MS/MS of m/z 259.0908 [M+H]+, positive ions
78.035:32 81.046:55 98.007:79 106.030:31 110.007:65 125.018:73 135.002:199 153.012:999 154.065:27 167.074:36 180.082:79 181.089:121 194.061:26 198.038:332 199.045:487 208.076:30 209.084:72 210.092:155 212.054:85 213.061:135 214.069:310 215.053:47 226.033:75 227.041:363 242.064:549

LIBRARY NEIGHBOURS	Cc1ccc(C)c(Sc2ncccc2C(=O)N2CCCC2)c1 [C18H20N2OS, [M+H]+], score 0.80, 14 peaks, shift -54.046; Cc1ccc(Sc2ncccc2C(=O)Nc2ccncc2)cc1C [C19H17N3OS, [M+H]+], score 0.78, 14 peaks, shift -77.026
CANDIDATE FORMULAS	C14H14N2OS (+3.3 ppm), C16H15ClO (+9.2 ppm), C11H18N2OS2 (-9.8 ppm); 28 CHNOPSFCl formulas within 10 ppm
FORMULA	C14H14N2OS
FRAGMENTS	242.064 C14H12NOS+; 199.045 C12H9NS+; 153.012 C6H5N2OS+
GROUPS	amide; benzene ring; pyridine
SMILES	Cc1ccc(Sc2ncccc2C(N)=O)cc1C
NAME	2-[(3,4-dimethylphenyl)sulfanyl]pyridine-3-carboxamide
INSTRUMENT	Bruker timsTOF Pro 2
COLLISION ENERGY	40 eV
